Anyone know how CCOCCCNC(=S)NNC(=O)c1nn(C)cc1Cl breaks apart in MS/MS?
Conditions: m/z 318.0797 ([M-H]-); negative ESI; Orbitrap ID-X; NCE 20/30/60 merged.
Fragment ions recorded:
peak(57.0090, 9) (CHN2O-)
peak(71.9783, 13) (CN2S-)
peak(155.0128, 6) (C5H4ClN4-)
peak(159.0592, 13) (C6H11N2OS-)
peak(173.0231, 100) (C5H6ClN4O-)
peak(214.9794, 10) (C6H4ClN4OS-)
peak(284.0917, 10)
peak(318.0787, 31) (C11H17ClN5O2S-)
